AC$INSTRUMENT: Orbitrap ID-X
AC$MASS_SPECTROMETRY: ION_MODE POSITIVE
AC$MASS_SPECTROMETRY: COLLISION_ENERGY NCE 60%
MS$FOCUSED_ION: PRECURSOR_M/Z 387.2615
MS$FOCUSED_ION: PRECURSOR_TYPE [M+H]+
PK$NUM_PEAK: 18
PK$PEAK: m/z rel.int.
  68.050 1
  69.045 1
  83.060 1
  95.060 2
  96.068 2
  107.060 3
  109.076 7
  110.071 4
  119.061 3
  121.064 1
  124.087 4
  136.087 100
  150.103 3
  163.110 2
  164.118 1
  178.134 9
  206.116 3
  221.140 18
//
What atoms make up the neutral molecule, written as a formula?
C19H30N8O
Which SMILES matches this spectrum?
Cc1cc(N2CCCC(NC(=O)N(C)Cc3cnc(N(C)C)nc3)C2)n(C)n1
